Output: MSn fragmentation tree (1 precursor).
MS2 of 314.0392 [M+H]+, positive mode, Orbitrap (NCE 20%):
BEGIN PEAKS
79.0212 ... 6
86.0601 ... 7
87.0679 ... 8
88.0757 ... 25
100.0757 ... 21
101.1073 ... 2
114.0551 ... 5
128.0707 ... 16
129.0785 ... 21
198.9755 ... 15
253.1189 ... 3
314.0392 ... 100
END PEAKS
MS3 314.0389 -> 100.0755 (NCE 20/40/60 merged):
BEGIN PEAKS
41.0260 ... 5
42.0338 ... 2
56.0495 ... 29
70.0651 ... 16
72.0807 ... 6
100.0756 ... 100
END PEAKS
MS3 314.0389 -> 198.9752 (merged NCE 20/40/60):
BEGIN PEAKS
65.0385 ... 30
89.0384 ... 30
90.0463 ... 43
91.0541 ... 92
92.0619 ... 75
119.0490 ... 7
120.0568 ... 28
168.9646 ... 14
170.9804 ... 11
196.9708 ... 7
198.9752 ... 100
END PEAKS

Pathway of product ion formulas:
C13H17BrNO3+ -(C8H7BrO2)-> C5H10NO+
C13H17BrNO3+ -(C5H9NO2)-> C8H8BrO+
Q: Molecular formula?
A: C13H16BrNO3
Q: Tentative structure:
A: Cc1ccc(OCC(=O)N2CCOCC2)c(Br)c1
